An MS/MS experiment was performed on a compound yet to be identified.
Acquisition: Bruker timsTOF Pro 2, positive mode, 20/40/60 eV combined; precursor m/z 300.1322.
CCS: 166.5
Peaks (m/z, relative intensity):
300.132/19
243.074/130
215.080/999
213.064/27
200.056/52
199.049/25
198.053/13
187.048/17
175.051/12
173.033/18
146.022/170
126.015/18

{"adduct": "[M+H]+", "precursor_ion": "C14H17F3N3O+", "formula": "C14H16F3N3O", "groups": "amide, aniline nitrogen, pyridine, pyrrolidine, trifluoromethyl", "smiles": "O=C(NC1CC1)C1CCCN1c1ccc(C(F)(F)F)cn1"}
